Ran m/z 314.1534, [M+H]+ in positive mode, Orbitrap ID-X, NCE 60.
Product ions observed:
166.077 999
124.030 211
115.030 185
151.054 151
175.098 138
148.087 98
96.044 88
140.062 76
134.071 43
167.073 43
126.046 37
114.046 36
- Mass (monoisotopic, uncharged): 313.1451
- Which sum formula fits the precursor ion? C15H17FN7+
- Fragment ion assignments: 175.098 C9H11N4+; 166.077 C8H9FN3+; 148.087 C8H10N3+; 140.062 C6H7FN3+; 124.030 C5H3FN3+
- Fragment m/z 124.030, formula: C5H3FN3+
- Neutral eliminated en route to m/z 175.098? C6H6FN3
- Neutral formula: C15H16FN7
- Index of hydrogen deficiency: 11
- Does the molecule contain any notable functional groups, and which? aniline nitrogen, piperazine, pyrazole, pyrimidine, aryl fluoride
- SMILES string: Cc1cc(N2CCN(c3ncc(F)cn3)CC2)n2nccc2n1
